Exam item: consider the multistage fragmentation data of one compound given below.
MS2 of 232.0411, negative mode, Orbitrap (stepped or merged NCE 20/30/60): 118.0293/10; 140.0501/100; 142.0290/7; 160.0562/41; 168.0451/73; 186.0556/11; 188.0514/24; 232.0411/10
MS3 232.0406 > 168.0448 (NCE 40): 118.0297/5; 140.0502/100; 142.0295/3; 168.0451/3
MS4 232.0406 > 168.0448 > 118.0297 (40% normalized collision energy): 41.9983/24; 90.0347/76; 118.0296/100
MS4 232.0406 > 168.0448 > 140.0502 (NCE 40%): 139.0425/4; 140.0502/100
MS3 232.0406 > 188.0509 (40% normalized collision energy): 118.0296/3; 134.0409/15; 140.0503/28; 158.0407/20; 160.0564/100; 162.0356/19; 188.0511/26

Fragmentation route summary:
C12H7FNO3- -(CHFO2)-> C11H6NO- -(C4H2)-> C7H4NO-
C12H7FNO3- -(CHFO2)-> C11H6NO- -(CO)-> C10H6N-
C12H7FNO3- -(CO2)-> C11H7FNO-
- Precursor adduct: [M-H]-
- Candidate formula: C12H8FNO3
- Structure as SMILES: O=C(O)c1ccc(=O)n(-c2ccccc2F)c1
